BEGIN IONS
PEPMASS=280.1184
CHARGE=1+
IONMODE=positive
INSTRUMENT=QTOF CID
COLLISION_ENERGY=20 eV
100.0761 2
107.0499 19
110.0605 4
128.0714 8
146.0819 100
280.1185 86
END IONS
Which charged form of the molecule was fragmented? [M+H]+
Exact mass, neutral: 279.1107
What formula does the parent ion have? C14H18NO5+
Composition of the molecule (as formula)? C14H17NO5
How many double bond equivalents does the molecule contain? 7
Can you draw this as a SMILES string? O=C(Cc1ccc(O)cc1)N1CCC(O)(C(=O)O)CC1
